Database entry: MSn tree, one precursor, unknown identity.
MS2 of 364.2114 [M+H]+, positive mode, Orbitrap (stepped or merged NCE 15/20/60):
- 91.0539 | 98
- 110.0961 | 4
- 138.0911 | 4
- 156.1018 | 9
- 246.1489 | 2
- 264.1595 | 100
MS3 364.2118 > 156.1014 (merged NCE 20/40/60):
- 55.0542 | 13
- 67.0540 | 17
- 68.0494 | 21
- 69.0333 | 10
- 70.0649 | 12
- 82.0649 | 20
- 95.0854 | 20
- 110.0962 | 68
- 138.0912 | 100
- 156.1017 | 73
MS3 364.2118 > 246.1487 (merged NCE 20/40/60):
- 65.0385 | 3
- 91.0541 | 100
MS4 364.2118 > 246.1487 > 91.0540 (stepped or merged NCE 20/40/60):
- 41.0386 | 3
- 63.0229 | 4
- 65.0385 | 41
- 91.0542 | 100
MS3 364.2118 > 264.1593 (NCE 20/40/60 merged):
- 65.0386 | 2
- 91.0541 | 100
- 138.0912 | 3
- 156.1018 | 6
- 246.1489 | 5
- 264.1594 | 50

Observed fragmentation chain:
C20H30NO5+ -(C12H16O3)-> C8H14NO2+
C20H30NO5+ -(C5H10O3)-> C15H20NO2+ -(C8H13NO2)-> C7H7+
C20H30NO5+ -(C5H8O2)-> C15H22NO3+
- what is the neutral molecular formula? C20H29NO5
- SMILES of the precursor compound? CC(C(=O)OCc1ccccc1)C(O)C1CCCN1C(=O)OC(C)(C)C
